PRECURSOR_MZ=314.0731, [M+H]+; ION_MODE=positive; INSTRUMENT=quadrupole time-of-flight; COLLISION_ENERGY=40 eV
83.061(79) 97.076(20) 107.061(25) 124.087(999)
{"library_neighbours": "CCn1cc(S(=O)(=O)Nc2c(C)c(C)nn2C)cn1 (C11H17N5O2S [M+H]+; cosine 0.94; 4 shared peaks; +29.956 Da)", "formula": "C13H16ClN3O2S", "name": "2-chloro-4-methyl-N-(1,3,4-trimethyl-1H-pyrazol-5-yl)benzene-1-sulfonamide", "smiles": "Cc1c(C)nn(C)c1NS(=O)(=O)c1ccc(C)cc1Cl"}
